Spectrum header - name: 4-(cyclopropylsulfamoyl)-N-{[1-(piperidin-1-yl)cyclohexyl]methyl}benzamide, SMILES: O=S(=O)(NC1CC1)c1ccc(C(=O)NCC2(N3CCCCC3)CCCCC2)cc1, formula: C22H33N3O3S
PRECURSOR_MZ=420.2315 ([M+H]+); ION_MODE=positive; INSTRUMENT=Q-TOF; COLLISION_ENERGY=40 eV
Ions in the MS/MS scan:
86.097 35 C5H12N+
95.086 22 C7H11+
120.045 3 C7H6NO+
160.076 5
184.007 5 C7H6NO3S+
224.038 100 C10H10NO3S+
241.065 35
335.144 17 C17H23N2O3S+
Ion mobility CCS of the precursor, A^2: 208.2
